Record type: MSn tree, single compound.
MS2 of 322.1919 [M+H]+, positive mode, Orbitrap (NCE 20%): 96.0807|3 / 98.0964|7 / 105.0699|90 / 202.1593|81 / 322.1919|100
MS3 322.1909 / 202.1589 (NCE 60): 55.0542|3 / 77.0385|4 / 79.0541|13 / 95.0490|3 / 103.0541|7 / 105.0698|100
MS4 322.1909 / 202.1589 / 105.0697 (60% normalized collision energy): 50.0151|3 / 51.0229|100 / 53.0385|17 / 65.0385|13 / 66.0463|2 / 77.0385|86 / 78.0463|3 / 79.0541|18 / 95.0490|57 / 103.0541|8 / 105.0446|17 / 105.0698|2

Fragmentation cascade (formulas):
C20H24N3O+, minus C6H4N2O gives C14H20N+, minus C6H11N gives C8H9+
Question: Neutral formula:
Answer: C20H23N3O
Question: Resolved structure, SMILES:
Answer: Cc1ccccc1CN1CCCC(COc2cc(C#N)ccn2)C1
